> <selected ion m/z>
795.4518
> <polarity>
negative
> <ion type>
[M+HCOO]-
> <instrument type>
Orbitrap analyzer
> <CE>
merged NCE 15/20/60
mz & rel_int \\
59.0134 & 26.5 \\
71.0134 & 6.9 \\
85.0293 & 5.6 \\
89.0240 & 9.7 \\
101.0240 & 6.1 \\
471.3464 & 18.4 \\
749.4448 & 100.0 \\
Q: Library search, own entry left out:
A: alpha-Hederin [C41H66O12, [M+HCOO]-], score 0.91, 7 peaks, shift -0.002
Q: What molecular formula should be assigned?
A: C41H66O12
Q: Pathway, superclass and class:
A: Terpenoids > Triterpenoids > Lupane triterpenoids
Q: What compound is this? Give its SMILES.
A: C=C(C)C1CCC2(C(=O)O)CCC3(C)C(CCC4C5(C)CCC(OC6OCC(O)C(O)C6OC6OC(C)C(O)C(O)C6O)C(C)(CO)C5CCC43C)C12
Q: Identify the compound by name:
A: Pulchinenoside A
Q: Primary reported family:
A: Ranunculaceae
